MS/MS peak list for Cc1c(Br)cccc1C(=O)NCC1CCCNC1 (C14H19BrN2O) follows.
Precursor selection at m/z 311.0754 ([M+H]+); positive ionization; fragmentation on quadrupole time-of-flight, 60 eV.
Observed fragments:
strong (>30%): 89.039 [C7H5+] 90.047 [C7H6+] 168.965 [C7H6Br+]
medium (5-30%): 196.960 [C8H6BrO+]
Collision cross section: 167.7
